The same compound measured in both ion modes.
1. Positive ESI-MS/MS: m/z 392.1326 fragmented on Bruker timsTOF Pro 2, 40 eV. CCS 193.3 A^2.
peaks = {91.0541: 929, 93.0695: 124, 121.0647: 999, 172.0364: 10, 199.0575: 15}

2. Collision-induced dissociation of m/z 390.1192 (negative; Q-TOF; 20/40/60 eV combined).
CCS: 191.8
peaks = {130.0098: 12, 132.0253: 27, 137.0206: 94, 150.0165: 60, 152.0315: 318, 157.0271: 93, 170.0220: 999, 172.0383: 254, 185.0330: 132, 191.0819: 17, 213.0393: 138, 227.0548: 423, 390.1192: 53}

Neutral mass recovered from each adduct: 391.1253 from 392.1326 as [M+H]+, 391.1265 from 390.1192 as [M-H]-.
Neutral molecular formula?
C18H16F3N5O2
What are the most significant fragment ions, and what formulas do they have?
from the [M-H]- precursor, 227.0548 C9H6F3N4-, 213.0393 C8H4F3N4-
Q: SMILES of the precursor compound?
COc1ccccc1CNC(=O)Cn1nnc(-c2cccc(C(F)(F)F)c2)n1
